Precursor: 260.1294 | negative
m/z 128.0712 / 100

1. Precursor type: [M-H]-
2. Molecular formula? C15H19NO3
3. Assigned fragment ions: 128.0712 C6H10NO2-
4. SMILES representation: C1CCC(NC(=O)Cc2cccc(C)c2)(C(=O)O)C1
5. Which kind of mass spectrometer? Orbitrap ID-X
6. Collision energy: 60% (normalized)
